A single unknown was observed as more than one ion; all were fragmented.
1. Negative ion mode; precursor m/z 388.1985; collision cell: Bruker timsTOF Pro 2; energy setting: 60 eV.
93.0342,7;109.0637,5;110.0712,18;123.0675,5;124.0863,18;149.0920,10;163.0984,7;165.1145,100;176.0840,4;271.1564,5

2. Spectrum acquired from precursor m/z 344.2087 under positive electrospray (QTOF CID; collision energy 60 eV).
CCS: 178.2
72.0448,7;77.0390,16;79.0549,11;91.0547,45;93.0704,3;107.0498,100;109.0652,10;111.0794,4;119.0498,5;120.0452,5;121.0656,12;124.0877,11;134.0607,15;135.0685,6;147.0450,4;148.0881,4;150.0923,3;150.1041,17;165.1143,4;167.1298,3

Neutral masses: 343.2003 from 388.1985 as [M+HCOO]-, 343.2014 from 344.2087 as [M+H]+.
Formula: C18H25N5O2
Fragments: from the [M+H]+ precursor, 150.1041 C8H12N3+, 134.0607 C8H8NO+, 107.0498 C7H7O+, 91.0547 C7H7+, 77.0390 C6H5+
Smiles: CCc1nc2n(n1)CC(NCc1ccccc1OCC(=O)NC)CC2
Name: 2-{2-[({2-ethyl-5H,6H,7H,8H-[1,2,4]triazolo[1,5-a]pyridin-6-yl}amino)methyl]phenoxy}-N-methylacetamide
